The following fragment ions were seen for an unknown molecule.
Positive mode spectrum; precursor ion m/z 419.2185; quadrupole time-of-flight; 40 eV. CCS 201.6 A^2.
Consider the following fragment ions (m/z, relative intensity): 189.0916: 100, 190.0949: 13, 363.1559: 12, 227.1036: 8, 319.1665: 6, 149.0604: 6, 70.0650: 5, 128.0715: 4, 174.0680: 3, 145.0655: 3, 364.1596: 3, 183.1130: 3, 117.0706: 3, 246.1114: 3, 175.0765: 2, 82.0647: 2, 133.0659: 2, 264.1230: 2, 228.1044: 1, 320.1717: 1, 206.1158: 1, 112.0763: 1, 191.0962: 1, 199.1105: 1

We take [M+H]+, so the intact neutral weighs 419.2185 - 1.0073 = 418.2112 Da.
113 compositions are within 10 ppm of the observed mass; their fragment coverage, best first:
C22H30N2O6 +2.0 ppm, 97%
C15H30N8O4S +0.4 ppm, 94%
C23H26N6O2 -1.2 ppm, 90%
C20H32F2N2O3S +2.5 ppm, 90%
C18H29F3N6S -3.4 ppm, 83%
Tied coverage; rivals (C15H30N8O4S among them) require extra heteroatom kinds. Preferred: C22H30N2O6, +2.0 ppm, RDBE 9.
Explained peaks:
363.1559 C18H23N2O6+, loss of butene (C4H8)
319.1665 C17H23N2O4+, loss of C5H8O2 (Boc group as isobutene + CO2)
227.1036 C10H15N2O4+, loss of C12H16O2
189.0916 C12H13O2+, loss of C10H18N2O4
174.0680 C11H10O2+, loss of C11H21N2O4
149.0604 C9H9O2+, loss of C13H22N2O4
145.0655 C10H9O+, loss of C12H22N2O5
128.0715 C6H10NO2+, loss of C16H21NO4
70.0650 C4H8N+, loss of C18H23NO6; pyrrolinium (proline/pyrrolidine immonium)
Output: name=tert-butyl 3-{2-[2-(2,3-dihydro-1,4-benzodioxin-5-yl)pyrrolidin-1-yl]-2-oxoethoxy}azetidine-1-carboxylate; formula=C22H30N2O6; smiles=CC(C)(C)OC(=O)N1CC(OCC(=O)N2CCCC2c2cccc3c2OCCO3)C1
A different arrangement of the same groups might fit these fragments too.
